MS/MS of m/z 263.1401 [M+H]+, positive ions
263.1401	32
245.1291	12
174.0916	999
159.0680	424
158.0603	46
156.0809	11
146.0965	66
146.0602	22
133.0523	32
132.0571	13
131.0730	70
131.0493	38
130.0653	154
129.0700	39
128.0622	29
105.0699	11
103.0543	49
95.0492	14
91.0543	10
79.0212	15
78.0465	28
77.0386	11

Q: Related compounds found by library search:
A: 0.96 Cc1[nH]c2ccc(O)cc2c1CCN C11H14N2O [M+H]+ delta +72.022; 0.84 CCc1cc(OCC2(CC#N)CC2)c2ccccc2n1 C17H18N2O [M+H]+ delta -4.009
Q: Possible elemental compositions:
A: C13H23ClO3 (-2.9 ppm), C14H18N2O3 (+4.1 ppm), C12H20F2N2S (+4.9 ppm); 6 CHNOPSFCl formulas within 5 ppm
Q: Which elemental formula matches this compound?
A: C14H18N2O3
Q: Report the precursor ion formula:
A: C14H19N2O3+
Q: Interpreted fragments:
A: 174.0916 C11H12NO+; 159.0680 C10H9NO+; 146.0965 C10H12N+; 131.0730 C9H9N+; 130.0653 C9H8N+
Q: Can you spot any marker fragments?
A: 130.0653 = indolylmethyl (quinolinium)
Q: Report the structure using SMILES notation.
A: COCC(=O)NCCc1c(C)[nH]c2ccc(O)cc12
Q: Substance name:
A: SPR inhibitor 3
Q: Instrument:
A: Orbitrap ID-X, MSn scans merged into one pseudo-MS2
Q: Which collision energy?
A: stepped or merged NCE 15/20/40/60
